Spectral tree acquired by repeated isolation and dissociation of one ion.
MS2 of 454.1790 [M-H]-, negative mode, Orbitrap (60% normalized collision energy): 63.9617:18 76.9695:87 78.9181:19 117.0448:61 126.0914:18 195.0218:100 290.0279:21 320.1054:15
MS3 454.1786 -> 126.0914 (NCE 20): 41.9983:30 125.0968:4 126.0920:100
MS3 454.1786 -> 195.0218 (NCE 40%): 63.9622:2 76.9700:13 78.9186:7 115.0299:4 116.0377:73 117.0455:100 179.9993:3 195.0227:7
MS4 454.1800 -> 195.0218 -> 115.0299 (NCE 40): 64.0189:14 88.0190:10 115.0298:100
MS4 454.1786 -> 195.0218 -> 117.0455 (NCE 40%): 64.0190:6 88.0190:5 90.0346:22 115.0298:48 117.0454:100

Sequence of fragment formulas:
C24H28N3O4S- -(C16H21NO2)-> C8H7N2O2S- -(CH4O2S)-> C7H3N2-
formula: C24H29N3O4S
smiles: COc1ccc(C2CC(c3cccc(NS(C)(=O)=O)c3)=NN2C(=O)C2CCCCC2)cc1
